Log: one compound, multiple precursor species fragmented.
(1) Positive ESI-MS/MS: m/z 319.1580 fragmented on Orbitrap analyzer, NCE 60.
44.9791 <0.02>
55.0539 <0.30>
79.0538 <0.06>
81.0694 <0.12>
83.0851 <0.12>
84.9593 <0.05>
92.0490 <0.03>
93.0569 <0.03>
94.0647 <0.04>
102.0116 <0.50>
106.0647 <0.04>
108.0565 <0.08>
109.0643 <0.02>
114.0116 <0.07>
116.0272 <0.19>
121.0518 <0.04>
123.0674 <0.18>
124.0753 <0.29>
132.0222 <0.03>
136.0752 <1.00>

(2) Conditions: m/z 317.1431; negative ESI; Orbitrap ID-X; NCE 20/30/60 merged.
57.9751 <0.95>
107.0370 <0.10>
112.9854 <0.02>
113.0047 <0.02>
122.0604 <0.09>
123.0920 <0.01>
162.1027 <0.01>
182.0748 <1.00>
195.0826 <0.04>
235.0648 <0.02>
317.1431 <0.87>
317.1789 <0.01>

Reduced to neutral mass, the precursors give 318.1507 from 319.1580 as [M+H]+, 318.1504 from 317.1431 as [M-H]-.
FORMULA: C16H22N4OS
FRAGMENTS: from the [M+H]+ precursor, 136.0752 C8H10NO+, 124.0753 C7H10NO+, 116.0272 C3H6N3S+, 102.0116 C2H4N3S+, 55.0539 C4H7+
SMILES: COc1cccc(NCc2n[nH]c(=S)n2C2CCCCC2)c1
